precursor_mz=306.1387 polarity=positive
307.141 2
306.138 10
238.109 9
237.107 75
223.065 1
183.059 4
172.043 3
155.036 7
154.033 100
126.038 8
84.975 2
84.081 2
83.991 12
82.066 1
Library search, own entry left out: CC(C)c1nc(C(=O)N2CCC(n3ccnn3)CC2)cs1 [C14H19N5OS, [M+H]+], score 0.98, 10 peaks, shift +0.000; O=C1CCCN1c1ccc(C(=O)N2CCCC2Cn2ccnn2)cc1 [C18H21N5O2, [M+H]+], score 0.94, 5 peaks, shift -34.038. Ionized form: [M+H]+. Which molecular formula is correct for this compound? C14H19N5OS. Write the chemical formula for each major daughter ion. 237.107 C12H17N2OS+; 183.059 C8H11N2OS+; 154.033 C7H8NOS+; 126.038 C6H8NS+; 83.991 C3H2NS+. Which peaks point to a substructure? 84.081 = tetrahydropyridinium (piperidine type). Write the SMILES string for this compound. CC(C)c1nc(C(=O)N2CCCC(n3cncn3)C2)cs1. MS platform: Bruker timsTOF Pro 2. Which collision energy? stepped 20/40/60 eV. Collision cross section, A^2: 171.0.
